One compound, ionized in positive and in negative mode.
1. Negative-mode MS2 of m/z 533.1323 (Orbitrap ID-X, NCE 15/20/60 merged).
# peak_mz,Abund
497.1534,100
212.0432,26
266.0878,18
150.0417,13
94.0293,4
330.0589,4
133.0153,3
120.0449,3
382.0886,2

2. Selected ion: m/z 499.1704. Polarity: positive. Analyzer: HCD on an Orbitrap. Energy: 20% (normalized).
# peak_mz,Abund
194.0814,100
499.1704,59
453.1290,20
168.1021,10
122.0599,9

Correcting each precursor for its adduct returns 498.1629 from 533.1323 as [M+Cl]-; 498.1631 from 499.1704 as [M+H]+.
Question: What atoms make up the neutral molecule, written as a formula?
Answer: C24H21F3N6O3
Question: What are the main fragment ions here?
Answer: from the [M+H]+ precursor, 453.1290 C22H16F3N6O2+; 194.0814 C10H12NO3+; 168.1021 C9H14NO2+; 122.0599 C7H8NO+
Question: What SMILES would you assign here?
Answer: CCOCCn1cc(C(=O)Nc2ccc(-n3nc(-c4cccnc4)cc3C(F)(F)F)cn2)ccc1=O
